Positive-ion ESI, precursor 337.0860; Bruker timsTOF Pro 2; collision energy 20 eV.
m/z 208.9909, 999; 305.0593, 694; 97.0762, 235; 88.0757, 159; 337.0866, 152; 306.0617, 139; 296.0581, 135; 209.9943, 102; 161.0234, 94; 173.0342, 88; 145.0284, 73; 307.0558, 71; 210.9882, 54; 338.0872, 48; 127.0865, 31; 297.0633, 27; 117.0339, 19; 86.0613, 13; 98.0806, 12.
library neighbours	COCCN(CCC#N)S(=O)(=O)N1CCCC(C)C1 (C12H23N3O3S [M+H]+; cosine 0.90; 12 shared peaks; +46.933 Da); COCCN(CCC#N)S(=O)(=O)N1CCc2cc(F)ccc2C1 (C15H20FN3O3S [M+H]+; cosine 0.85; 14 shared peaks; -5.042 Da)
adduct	[M+H]+
formula	C15H16N2O5S
neutral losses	CH4O (methanol) to 305.0593
name	N-(2-cyanoethyl)-N-(2-methoxyethyl)-2-oxo-2H-chromene-6-sulfonamide
smiles	c12ccc(S(=O)(=O)N(CCC#N)CCOC)cc1ccc(=O)o2
